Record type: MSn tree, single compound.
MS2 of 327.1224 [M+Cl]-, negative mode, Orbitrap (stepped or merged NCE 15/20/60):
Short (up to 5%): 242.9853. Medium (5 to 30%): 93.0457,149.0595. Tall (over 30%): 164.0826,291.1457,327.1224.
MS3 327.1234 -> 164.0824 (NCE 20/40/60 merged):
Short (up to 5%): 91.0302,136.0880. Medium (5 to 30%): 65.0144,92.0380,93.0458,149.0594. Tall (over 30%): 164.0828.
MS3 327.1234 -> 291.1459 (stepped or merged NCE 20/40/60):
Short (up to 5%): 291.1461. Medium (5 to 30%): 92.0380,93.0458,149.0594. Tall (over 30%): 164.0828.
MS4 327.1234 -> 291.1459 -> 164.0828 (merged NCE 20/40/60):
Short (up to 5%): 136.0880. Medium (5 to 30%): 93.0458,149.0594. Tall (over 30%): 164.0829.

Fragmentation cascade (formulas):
C14H20ClN4O3- -(C6H10ClNO2)-> C8H10N3O-
C14H20ClN4O3- -(ClH)-> C14H19N4O3- -(C6H9NO2)-> C8H10N3O-
Formula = C14H20N4O3
Name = N,N-dimethyl-4-{[(3-methyloxolan-3-yl)carbamoyl]amino}pyridine-2-carboxamide
Smiles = CN(C)C(=O)c1cc(NC(=O)NC2(C)CCOC2)ccn1
